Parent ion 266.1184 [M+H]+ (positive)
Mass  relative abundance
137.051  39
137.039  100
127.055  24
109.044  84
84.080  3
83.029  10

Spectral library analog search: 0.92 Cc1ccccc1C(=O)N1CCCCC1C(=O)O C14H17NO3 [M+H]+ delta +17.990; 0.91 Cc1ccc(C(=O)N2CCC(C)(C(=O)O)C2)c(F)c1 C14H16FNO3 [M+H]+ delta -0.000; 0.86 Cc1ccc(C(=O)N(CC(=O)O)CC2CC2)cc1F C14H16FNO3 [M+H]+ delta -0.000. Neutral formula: C14H16FNO3. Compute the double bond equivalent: 7. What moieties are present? carboxylic acid; amide; benzene ring; pyrrolidine; aryl fluoride. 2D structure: Cc1ccc(C(=O)N2CCC(C)(C(=O)O)C2)cc1F. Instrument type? Orbitrap ID-X. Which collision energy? NCE 60.
